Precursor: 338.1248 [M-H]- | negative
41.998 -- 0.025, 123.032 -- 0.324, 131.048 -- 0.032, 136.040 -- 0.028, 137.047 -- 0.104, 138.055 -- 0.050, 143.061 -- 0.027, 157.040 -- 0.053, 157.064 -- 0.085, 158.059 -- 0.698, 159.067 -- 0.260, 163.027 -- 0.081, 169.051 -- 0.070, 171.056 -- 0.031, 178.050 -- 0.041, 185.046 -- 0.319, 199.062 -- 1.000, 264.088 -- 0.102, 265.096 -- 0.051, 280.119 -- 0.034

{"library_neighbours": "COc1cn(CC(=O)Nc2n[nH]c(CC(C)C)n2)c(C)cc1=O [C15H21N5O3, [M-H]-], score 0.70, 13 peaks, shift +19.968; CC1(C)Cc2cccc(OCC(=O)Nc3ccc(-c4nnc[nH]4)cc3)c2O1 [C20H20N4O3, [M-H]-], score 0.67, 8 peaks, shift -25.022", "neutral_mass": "339.1331", "formula": "C17H17N5O3", "diagnostic_ions": "41.998 = cyanate", "smiles": "COc1cn(CC(=O)Nc2cccc(-c3ncn[nH]3)c2)c(C)cc1=O", "instrument": "Orbitrap ID-X", "collision_energy": "NCE 60"}
